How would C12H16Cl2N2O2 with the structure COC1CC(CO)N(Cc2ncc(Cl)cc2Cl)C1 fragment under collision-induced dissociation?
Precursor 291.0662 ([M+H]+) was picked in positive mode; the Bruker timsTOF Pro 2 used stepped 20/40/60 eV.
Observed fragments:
**Medium [5 to 30%]** 123.996 [C6H3ClN+]	125.003	144.103 [C7H14NO2+]	241.030 [C11H11Cl2N2+]	259.041 [C11H13Cl2N2O+]
**Tall [over 30%]** 159.972 [C6H4Cl2N+]	291.067 [C12H17Cl2N2O2+]
